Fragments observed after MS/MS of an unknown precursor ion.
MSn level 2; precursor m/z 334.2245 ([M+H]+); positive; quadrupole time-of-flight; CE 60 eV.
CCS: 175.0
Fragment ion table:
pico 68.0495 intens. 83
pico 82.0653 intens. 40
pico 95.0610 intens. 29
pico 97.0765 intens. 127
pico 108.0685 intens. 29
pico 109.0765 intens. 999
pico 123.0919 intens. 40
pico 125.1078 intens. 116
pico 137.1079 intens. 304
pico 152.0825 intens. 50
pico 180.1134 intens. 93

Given [M+H]+, one obtains M = 334.2245 - 1.0073 = 333.2172 Da.
Accurate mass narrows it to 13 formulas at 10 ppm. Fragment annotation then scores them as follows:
C17H27N5O2 +2.2 ppm, 100%
C12H28ClN9 +4.8 ppm, 95%
C12H25F2N9 -8.6 ppm, 92%
C22H27N3 -9.8 ppm, 92%
Formula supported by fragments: C17H27N5O2, +2.2 ppm, RDBE 7.
Can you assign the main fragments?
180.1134 C9H14N3O+, loss of C8H14N2O
152.0825 C7H10N3O+, loss of C10H18N2O
137.1079 C8H13N2+, loss of C9H15N3O2
125.1078 C7H13N2+, loss of C10H15N3O2
123.0919 C7H11N2+, loss of C10H17N3O2
109.0765 C6H9N2+, loss of C11H19N3O2
97.0765 C5H9N2+, loss of C12H19N3O2
82.0653 C5H8N+, loss of C12H20N4O2
68.0495 C4H6N+, loss of C13H22N4O2
Assigned: 3-[(3,5-diethyl-1,2-oxazol-4-yl)methyl]-1-[(1-ethyl-3,5-dimethyl-1H-pyrazol-4-yl)methyl]urea / C17H27N5O2 / Cc1nn(CC)c(C)c1CNC(=O)NCc1c(CC)noc1CC
